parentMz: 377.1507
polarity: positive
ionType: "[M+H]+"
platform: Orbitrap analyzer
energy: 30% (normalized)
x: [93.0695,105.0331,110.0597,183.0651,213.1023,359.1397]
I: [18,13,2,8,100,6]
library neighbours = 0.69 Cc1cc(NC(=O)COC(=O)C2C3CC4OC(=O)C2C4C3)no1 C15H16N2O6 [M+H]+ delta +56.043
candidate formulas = C19H21FN2O5 (-0.1 ppm), C12H29N2O7PS (+0.3 ppm), C14H22ClFN6O3 (+2.2 ppm), C22H20N2O4 (+3.0 ppm), C15H28F3O3PS (-3.9 ppm); 55 CHNOPSFCl formulas within 5 ppm
formula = C22H20N2O4
rdbe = 14
groups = lactone, amide, benzene ring
smiles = O=C(Nc1cccc(NC(=O)C2C3CC4OC(=O)C2C4C3)c1)c1ccccc1
name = 2-oxo-N-{3-[(phenylcarbonyl)amino]phenyl}hexahydro-2H-3,5-methanocyclopenta[b]furan-7-carboxamide
